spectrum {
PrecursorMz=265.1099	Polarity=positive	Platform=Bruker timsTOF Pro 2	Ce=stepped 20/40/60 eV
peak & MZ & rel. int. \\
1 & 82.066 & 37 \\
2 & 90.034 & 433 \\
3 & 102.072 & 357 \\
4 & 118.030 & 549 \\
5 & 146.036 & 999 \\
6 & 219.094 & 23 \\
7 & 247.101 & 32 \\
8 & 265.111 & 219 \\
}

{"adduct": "[M+H]+", "formula": "C12H13FN4O2", "smiles": "O=C(c1ccc2[nH]nnc2c1)N1CC(F)CC1CO"}
